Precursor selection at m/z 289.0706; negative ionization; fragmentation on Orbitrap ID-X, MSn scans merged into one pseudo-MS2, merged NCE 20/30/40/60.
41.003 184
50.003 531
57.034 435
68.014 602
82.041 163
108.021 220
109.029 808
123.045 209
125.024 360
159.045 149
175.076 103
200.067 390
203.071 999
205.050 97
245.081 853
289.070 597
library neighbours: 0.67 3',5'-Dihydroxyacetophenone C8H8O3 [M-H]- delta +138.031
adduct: [M-H]-
candidate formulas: C16H15FO2S (+0.7 ppm), C15H14O6 (-4.0 ppm), C13H13F3O4 (+4.4 ppm); 24 CHNOPSFCl formulas within 5 ppm
formula: C15H14O6
precursor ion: C15H13O6-
np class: Shikimates and Phenylpropanoids; Flavonoids
smiles: Oc1cc(O)c2c(c1)OC(c1ccc(O)c(O)c1)C(O)C2
name: (+)-catechin
reported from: Camellia sinensis, Vitis vinifera, Malus pumila, Malus domestica and others
